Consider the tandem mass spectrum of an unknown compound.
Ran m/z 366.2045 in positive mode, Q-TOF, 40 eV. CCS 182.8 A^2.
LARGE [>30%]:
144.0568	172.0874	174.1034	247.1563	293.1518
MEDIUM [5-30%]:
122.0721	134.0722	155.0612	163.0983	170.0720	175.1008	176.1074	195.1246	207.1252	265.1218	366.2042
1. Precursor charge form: [M+H]+
2. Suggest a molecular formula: C19H23N7O
3. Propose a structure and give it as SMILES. Cc1nc(C(=O)N(C)C)nc(N2CCC(Nc3cccc(C#N)n3)C2)c1C
4. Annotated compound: 4-[(3R)-3-[(6-cyanopyridin-2-yl)amino]pyrrolidin-1-yl]-N,N,5,6-tetramethylpyrimidine-2-carboxamide
